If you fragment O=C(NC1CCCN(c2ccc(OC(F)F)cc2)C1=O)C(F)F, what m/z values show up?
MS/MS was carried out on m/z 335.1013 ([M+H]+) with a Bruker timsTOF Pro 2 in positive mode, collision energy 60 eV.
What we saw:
strong (>30%): 145.0891 162.0921 170.0418 212.0891
medium (5-30%): 95.0297 143.0308 171.0397 210.0735
